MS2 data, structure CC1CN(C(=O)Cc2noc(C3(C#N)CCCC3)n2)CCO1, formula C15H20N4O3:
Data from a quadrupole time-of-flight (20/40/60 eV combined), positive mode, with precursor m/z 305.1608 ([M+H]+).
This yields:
67.054 71 C5H7+
70.029 32 C3H4NO+
84.081 139 C5H10N+
94.065 77 C6H8N+
100.076 26 C5H10NO+
102.092 412 C5H12NO+
112.076 49 C6H10NO+
128.071 62 C6H10NO2+
136.051 27 C6H6N3O+
139.087 225 C7H11N2O+
152.045 25 C6H6N3O2+
176.082 170 C9H10N3O+
204.077 44 C10H10N3O2+
229.108 22 C12H13N4O+
247.119 266 C12H15N4O2+
248.104 52 C12H14N3O3+
287.150 225 C15H19N4O2+
305.161 999 C15H21N4O3+
CCS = 178.1
